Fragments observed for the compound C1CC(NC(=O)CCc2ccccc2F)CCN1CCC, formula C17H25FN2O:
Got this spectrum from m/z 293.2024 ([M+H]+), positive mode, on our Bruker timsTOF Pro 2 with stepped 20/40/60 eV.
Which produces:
72.0810 2
77.0385 2
84.0808 8
98.0967 5
103.0545 8
109.0449 6
123.0608 11
124.1124 3
126.1282 59
234.1296 2
293.2031 100
